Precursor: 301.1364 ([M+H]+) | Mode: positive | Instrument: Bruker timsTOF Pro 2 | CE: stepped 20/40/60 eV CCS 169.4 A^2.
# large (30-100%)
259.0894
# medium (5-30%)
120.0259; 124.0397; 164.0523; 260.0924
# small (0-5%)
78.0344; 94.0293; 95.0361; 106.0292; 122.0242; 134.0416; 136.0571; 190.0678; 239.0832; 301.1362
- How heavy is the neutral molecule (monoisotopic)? 300.1285
- Formula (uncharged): C14H18F2N2O3
- Suggested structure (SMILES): C1CN(C(=O)c2ccc(OC(C)C)nc2)CC(F)(F)CO1
